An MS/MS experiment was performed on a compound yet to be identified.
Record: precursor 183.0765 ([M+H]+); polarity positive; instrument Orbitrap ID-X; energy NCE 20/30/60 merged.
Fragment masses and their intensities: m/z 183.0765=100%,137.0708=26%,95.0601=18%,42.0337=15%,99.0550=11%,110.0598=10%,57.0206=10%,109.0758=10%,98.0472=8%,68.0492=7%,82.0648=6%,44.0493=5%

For [M+H]+ the neutral molecule weighs 183.0765 - 1.0073 = 182.0692.
Candidate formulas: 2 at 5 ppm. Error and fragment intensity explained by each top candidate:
C8H10N2O3 +0.4 ppm, 100%
C6H12F2N2S +1.6 ppm, 26%
Fragment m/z 137.0708 (C7H9N2O+) is derivable from C8H10N2O3 only; C6H12F2N2S lacks the atoms for it.
C8H10N2O3 (+0.4 ppm, RDBE 5) gives the best fit to the product ions.
Annotated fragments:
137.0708 C7H9N2O+, loss of formic acid (or H2O + CO) (CH2O2)
109.0758 C6H9N2+, loss of C2H2O3
99.0550 C4H7N2O+, loss of C4H4O2
98.0472 C4H6N2O+, loss of C4H5O2
95.0601 C5H7N2+, loss of C3H4O3
Annotated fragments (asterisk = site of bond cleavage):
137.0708 *C1(Oc2cnn(C)c2)CC1
99.0550 *Oc1cnn(C)c1
98.0472 *Oc1cnn(C)c1
Structure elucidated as Cn1cc(OC2(C(=O)O)CC2)cn1; its formula is C8H10N2O3.
